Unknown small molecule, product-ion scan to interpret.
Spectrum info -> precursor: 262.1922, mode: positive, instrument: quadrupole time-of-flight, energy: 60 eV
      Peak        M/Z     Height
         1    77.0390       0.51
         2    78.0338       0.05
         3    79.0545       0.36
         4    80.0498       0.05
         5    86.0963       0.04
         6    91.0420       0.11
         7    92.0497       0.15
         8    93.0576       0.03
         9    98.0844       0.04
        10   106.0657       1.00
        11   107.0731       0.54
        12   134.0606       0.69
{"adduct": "[M+H]+", "neutral_mass": "261.1841", "precursor_ion": "C15H24N3O+", "fragments": "134.0606 C8H8NO+; 107.0731 C7H9N+; 106.0657 C7H8N+", "formula": "C15H23N3O", "rdbe": "6", "groups": "amide, tertiary amine, pyridine, piperazine", "smiles": "CCC1CN(C)CCN1C(=O)Cc1ccc(C)nc1", "name": "1-(2-ethyl-4-methylpiperazin-1-yl)-2-(6-methylpyridin-3-yl)ethan-1-one"}
